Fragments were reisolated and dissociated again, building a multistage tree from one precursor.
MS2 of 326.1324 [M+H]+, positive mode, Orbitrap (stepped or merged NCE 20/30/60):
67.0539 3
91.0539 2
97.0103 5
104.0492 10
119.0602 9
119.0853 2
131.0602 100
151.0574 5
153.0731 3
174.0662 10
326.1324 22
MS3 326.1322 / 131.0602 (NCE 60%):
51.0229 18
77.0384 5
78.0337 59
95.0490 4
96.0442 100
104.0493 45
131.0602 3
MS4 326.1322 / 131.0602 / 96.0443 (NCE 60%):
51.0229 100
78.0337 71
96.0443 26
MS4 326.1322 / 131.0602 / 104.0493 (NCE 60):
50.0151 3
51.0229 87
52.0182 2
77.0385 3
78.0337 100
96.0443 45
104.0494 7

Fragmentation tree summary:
C18H20N3OS+, minus C10H13NOS gives C8H7N2+, minus CHN gives C7H6N+
Q: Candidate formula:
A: C18H19N3OS
Q: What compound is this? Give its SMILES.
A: O=C(NCc1cnn2ccccc12)C1(c2cccs2)CCCC1
